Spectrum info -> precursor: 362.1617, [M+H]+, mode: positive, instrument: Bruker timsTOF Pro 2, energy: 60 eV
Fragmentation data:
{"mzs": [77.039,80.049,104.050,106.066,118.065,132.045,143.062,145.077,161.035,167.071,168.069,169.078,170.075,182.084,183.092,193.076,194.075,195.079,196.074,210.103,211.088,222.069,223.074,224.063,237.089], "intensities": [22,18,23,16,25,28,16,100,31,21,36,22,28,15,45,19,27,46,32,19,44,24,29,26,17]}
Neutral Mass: 361.1539
Diagnostic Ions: 77.039 = phenyl
Formula: C20H19N5O2
Groups: amide, benzene ring, furan, imidazole, pyrazole
Smiles: Cc1ncn(Cc2cccc(NC(=O)c3cc(-c4ccco4)[nH]n3)c2)c1C
